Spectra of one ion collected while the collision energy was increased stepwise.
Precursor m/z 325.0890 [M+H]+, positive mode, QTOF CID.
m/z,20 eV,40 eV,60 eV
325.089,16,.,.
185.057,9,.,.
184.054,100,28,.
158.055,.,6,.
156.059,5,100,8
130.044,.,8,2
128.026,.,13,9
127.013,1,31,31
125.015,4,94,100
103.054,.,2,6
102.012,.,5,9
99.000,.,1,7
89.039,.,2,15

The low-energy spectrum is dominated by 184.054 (C7H10N3OS+), the high-energy spectrum by 125.015 (C7H6Cl+).
1. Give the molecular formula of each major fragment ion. 184.054 C7H10N3OS+; 156.059 C6H10N3S+; 125.015 C7H6Cl+; 89.039 C7H5+
2. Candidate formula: C14H17ClN4OS
3. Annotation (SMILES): CCn1cnnc1SC(C)C(=O)NCc1ccc(Cl)cc1
